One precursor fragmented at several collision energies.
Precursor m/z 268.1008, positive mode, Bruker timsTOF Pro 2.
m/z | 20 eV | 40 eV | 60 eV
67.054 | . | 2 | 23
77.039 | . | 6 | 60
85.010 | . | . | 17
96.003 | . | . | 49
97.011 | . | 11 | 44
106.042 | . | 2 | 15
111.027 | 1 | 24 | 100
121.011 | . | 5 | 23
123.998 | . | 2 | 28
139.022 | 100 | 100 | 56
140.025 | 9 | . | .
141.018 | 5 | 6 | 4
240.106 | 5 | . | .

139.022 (C7H7OS+) dominates at low energy and 111.027 (C6H7S+) at high energy.
1. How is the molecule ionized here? [M+H-NH3]+
2. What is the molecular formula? C13H20N2O3S
3. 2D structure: CCc1ccsc1C(=O)N(CCOC)C(C)C(N)=O
4. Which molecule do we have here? 2-[1-(3-ethylthiophen-2-yl)-N-(2-methoxyethyl)formamido]propanamide
